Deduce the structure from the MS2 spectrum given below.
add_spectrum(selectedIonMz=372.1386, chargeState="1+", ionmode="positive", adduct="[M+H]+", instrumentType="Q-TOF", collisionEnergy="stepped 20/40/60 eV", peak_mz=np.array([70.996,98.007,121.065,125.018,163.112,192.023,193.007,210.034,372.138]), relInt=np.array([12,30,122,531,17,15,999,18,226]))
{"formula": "C19H21N3O3S", "groups": "amide, methoxy, benzene ring, thiazole, pyrimidine", "smiles": "COc1ccc(CCC(C)NC(=O)c2cnc3scc(C)n3c2=O)cc1"}
